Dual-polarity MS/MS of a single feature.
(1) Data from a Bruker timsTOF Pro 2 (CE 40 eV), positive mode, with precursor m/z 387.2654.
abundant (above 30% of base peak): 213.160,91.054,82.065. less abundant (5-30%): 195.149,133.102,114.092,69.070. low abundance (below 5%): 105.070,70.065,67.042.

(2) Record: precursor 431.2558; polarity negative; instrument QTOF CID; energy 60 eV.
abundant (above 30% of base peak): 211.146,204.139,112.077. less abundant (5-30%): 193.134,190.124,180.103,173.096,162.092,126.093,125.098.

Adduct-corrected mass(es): 386.2581 from 387.2654 as [M+H]+; 386.2576 from 431.2558 as [M+HCOO]-.
{"formula": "C23H34N2O3", "fragments": "from the [M+HCOO]- precursor, 211.146 C11H19N2O2-; 204.139 C13H18NO-; 193.134 C11H17N2O-; 126.093 C7H12NO-; 112.077 C6H10NO-", "smiles": "CC(C)C(CC(=O)N1CCC(O)(CNC(=O)C2(C)CCC2)C1)c1ccccc1", "name": "N-{[3-hydroxy-1-(4-methyl-3-phenylpentanoyl)pyrrolidin-3-yl]methyl}-1-methylcyclobutane-1-carboxamide"}
